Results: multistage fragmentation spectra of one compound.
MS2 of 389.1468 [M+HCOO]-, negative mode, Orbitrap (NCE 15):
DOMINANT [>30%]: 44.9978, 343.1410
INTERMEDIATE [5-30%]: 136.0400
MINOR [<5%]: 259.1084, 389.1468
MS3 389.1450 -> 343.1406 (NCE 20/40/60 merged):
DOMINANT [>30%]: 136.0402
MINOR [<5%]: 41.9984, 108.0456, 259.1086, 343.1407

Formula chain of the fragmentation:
C18H21N4O6- -(CH2O2)-> C17H19N4O4-
Question: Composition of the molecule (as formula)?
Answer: C17H20N4O4
Question: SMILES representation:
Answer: Cc1noc(C2(NC(=O)Nc3ccc4c(c3)OCO4)CCCCC2)n1
